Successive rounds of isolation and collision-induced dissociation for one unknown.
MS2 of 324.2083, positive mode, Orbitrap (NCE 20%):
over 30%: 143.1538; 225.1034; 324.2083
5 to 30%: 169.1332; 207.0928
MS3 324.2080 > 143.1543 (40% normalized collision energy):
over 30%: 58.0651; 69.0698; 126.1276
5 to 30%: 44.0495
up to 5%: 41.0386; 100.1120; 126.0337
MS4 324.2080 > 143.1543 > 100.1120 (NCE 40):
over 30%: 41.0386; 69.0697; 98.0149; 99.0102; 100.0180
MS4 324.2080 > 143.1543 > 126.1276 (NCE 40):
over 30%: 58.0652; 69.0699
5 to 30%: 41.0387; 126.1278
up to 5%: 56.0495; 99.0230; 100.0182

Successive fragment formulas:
C17H27FN3O2+ -(C9H8FNO2)-> C8H19N2+ -(C2H5N)-> C6H14N+
C17H27FN3O2+ -(C9H8FNO2)-> C8H19N2+ -(H3N)-> C8H16N+
{"adduct": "[M+H]+", "formula": "C17H26FN3O2", "smiles": "CN(CCNC(=O)NCC(O)c1cccc(F)c1)C1CCCC1"}
